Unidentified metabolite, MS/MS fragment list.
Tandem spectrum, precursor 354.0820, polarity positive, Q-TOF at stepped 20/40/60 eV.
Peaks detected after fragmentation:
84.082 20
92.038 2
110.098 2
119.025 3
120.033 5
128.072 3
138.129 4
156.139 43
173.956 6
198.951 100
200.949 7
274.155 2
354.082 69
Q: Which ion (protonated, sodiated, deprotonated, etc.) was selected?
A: [M+H]+
Q: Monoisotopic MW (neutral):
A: 353.0739
Q: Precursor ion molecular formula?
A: C15H21BrN3O2+
Q: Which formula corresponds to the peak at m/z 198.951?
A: C6H4BrN2O+
Q: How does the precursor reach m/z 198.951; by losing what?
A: C9H17NO
Q: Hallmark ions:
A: 84.082 = tetrahydropyridinium (piperidine type)
Q: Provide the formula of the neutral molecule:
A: C15H20BrN3O2
Q: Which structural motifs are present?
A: urea; pyridine; piperidine; aryl bromide
Q: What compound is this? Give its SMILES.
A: O=C(Nc1ccncc1Br)N1CCC(OC2CCC2)CC1
